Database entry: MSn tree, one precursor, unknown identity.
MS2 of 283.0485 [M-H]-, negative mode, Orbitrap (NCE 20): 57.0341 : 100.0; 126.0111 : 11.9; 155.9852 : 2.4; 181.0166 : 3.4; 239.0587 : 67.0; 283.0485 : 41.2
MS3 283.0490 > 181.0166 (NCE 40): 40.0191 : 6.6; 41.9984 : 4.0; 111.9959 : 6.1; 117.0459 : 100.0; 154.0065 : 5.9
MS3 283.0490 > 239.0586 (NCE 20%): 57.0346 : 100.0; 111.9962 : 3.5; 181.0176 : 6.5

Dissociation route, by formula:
C12H12ClN2O4- -(C4H6O3)-> C8H6ClN2O-
C12H12ClN2O4- -(CO2)-> C11H12ClN2O2-
Q: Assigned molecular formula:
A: C12H13ClN2O4
Q: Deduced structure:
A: C(=O)(c1ccc(Cl)cn1)N1CCOCC1CC(=O)O
